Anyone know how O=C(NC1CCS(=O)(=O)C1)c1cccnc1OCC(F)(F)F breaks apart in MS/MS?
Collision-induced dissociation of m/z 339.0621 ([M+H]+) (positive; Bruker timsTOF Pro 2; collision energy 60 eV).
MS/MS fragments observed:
m/z: 76.0191 | abundance: 12
m/z: 78.0346 | abundance: 6
m/z: 84.0253 | abundance: 4
m/z: 90.0347 | abundance: 2
m/z: 93.0215 | abundance: 5
m/z: 96.0252 | abundance: 100
m/z: 98.0403 | abundance: 3
m/z: 101.0204 | abundance: 3 | ion: C2H4F3O+
m/z: 110.0220 | abundance: 2
m/z: 124.0202 | abundance: 12
m/z: 126.0358 | abundance: 9
m/z: 128.0312 | abundance: 12 | ion: C6H4F2N+
m/z: 156.0261 | abundance: 9
m/z: 176.0329 | abundance: 41 | ion: C7H5F3NO+
m/z: 184.0215 | abundance: 9
m/z: 204.0281 | abundance: 36
Collision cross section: 166.8
